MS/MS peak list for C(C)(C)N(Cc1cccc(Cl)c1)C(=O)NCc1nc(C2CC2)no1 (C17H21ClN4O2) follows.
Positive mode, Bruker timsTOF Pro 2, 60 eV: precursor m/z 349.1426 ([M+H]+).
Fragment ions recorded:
No.;Product m/z;Rel. Int. %;label
1;89.0396;13;C7H5+
2;90.0471;4;C7H6+
3;99.0004;9;
4;125.0159;100;C7H6Cl+
Collision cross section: 258.0
